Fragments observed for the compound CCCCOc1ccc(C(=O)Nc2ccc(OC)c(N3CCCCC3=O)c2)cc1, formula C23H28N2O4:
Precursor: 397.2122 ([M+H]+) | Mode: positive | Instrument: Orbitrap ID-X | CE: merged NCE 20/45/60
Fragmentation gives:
Large (30-100%): 121.0283 [C7H5O2+] 177.0909 [C11H13O2+] 397.2113 [C23H29N2O4+] | Medium (5-30%): 247.1075 [C13H15N2O3+] 323.1391 [C19H19N2O3+] 379.2010 [C23H27N2O3+] | Small (0-5%): 160.0757 [C10H10NO+] 189.0785 [C11H11NO2+] 203.0815 [C11H11N2O2+]
